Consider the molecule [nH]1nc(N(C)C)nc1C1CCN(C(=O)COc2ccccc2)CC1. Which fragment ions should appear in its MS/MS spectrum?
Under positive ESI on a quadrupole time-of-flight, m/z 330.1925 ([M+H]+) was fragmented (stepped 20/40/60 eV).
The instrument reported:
mass/charge | Intensity
:-: | :-:
77.0391 | 9
79.0547 | 2
96.0813 | 5
107.0495 | 4
113.0826 | 3
124.0752 | 4
126.0902 | 5
139.0982 | 47
151.0977 | 3
153.1132 | 2
163.0979 | 2
165.1136 | 13
166.1214 | 2
179.1292 | 3
194.1402 | 15
196.1559 | 7
208.1558 | 5
236.1510 | 4
312.1824 | 4
330.1930 | 100
CCS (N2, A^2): 170.9
